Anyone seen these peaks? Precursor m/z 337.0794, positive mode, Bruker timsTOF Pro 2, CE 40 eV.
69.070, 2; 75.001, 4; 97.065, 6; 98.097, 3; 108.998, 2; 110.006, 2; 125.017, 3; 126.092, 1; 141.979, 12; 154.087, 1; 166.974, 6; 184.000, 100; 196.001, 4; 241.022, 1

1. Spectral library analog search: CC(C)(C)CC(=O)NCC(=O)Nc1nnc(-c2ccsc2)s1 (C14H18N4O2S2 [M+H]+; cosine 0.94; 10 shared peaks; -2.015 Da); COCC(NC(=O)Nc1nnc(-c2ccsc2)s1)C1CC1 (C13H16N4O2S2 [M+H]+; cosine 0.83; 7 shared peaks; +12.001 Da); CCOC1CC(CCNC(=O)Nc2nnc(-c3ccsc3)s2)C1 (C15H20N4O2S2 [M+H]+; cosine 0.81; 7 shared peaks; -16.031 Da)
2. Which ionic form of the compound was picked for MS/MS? [M+H]+
3. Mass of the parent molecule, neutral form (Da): 336.0715
4. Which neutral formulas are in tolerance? C12H10F2N8S (+1.2 ppm), C14H16N4O2S2 (+2.0 ppm), C18H15ClF2O2 (-2.2 ppm); 110 CHNOPSFCl formulas within 10 ppm
5. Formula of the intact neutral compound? C14H16N4O2S2
6. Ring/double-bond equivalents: 9
7. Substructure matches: amide; thiophene
8. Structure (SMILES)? O=C(CNC(=O)C1CCCC1)Nc1nnc(-c2ccsc2)s1
